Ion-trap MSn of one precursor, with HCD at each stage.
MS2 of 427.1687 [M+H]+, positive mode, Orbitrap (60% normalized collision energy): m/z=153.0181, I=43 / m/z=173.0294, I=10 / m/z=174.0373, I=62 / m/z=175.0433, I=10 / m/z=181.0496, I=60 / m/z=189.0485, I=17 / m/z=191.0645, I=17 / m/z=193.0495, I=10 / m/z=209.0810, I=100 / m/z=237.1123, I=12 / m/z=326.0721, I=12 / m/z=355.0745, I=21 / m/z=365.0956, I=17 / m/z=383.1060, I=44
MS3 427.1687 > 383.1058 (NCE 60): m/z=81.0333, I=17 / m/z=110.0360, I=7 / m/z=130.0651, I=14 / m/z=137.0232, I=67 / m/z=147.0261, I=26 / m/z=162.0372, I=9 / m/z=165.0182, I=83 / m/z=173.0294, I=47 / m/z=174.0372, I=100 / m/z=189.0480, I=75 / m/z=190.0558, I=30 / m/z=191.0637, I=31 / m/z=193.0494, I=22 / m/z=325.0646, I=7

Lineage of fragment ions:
C23H27N2O4S+ -(C3H8)-> C20H19N2O4S+
{"formula": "C23H26N2O4S", "smiles": "CCOc1cc(C(=O)NCc2cncc(-c3ccsc3)c2)cc(OCC)c1OCC"}
